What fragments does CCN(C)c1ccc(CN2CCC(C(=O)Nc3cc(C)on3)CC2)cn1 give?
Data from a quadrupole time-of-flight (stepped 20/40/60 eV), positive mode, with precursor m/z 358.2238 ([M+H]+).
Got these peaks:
(93.058 3) [C6H7N+]  (94.065 6) [C6H8N+]  (121.077 7) [C7H9N2+]  (134.085 5) [C8H10N2+]  (149.108 100) [C9H13N2+]
Ion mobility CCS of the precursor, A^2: 183.8
